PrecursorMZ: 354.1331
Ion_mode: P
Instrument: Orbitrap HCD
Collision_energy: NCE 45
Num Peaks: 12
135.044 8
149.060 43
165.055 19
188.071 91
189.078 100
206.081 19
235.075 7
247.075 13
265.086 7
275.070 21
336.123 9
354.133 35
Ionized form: [M]+
Give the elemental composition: C20H20NO5+
Losses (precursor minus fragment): H2O (water) to 336.123
Q: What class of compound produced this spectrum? Alkaloids and derivatives / Protoberberine alkaloids and derivatives
Give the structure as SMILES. O1COc2cc3c(cc21)CC[N+]1(C)Cc2c(ccc4c2OCO4)CC31O
Give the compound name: Hydroprotopine
